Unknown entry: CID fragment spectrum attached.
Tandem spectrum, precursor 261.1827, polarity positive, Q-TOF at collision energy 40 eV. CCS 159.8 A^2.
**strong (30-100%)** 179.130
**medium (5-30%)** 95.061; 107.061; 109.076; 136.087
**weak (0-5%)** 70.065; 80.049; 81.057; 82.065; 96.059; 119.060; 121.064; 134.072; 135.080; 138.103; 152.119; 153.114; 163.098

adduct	[M+H]+
formula	C13H20N6
smiles	Cc1cnn(CCNc2nc(C)cc(N(C)C)n2)c1
